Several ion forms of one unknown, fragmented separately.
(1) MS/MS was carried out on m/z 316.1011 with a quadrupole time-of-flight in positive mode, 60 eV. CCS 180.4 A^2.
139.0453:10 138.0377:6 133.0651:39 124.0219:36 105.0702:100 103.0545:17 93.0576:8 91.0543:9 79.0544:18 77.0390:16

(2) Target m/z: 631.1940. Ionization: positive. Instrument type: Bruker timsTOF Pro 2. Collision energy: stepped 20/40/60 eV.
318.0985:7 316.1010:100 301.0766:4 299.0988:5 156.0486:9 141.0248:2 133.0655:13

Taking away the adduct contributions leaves 315.0938 from 316.1011 as [M+H]+; 315.0934 from 631.1940 as [2M+H]+.
{"formula": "C17H17NO3S", "fragments": "from the [2M+H]+ precursor, 316.1010 C17H18NO3S+, 156.0486 C7H10NOS+, 133.0655 C9H9O+", "smiles": "c1cc(S(C)=O)ccc1NC(=O)C1CCOc2ccccc21", "name": "N-(4-methanesulfinylphenyl)-3,4-dihydro-2H-1-benzopyran-4-carboxamide"}
